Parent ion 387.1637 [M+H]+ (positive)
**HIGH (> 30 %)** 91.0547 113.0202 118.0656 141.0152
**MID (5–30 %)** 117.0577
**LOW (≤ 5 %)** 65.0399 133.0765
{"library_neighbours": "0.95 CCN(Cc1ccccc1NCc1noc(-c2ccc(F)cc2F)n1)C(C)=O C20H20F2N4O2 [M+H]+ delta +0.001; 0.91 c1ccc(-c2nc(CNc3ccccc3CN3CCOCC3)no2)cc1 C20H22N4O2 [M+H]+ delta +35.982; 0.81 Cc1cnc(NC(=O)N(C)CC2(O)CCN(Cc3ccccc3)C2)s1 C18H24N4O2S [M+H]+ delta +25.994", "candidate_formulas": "C10H21F3N10OS (-2.2 ppm), C20H20F2N4O2 (+2.6 ppm), C22H27ClN2S (-5.0 ppm), C19H30O4S2 (-5.5 ppm); 109 CHNOPSFCl formulas within 10 ppm", "formula": "C20H20F2N4O2", "rdbe": "12", "smiles": "Fc1ccc(-c2nc(CNc3ccccc3CN3CCOCC3)no2)c(F)c1", "instrument": "Bruker timsTOF Pro 2", "collision_energy": "60 eV", "ccs": "186.9"}
